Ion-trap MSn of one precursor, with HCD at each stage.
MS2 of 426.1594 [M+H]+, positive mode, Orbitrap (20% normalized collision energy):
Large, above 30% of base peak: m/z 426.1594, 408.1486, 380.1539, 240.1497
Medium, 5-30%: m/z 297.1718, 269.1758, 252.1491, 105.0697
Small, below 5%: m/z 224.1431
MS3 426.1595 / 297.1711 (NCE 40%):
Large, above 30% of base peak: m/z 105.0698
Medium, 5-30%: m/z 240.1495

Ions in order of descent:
C21H24N5O3S+, minus C4H3NO2S gives C17H21N4O+
Which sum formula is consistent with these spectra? C21H23N5O3S
Putative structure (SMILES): n1nn(CCc2ccccc2)cc1CC1(C(=O)O)CCN(C(=O)c2cncs2)CC1
